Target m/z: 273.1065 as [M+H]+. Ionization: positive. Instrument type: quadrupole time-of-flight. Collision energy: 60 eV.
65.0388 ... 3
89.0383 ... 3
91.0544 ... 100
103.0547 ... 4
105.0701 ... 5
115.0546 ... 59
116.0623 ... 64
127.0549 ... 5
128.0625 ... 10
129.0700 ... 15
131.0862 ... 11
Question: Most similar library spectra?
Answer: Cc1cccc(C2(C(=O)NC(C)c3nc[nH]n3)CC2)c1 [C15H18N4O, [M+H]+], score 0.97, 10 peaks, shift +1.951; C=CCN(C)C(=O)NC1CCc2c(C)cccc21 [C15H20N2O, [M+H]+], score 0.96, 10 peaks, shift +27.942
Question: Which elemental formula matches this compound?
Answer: C15H16N2OS
Question: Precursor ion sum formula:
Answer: C15H17N2OS+
Question: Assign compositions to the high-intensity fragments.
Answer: 131.0862 C10H11+; 129.0700 C10H9+; 128.0625 C10H8+; 127.0549 C10H7+; 116.0623 C9H8+; 115.0546 C9H7+; 105.0701 C8H9+; 91.0544 C7H7+
Question: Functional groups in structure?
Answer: amide; benzene ring; thiazole
Question: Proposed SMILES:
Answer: C1(C(=O)NCc2nccs2)(c2cccc(C)c2)CC1
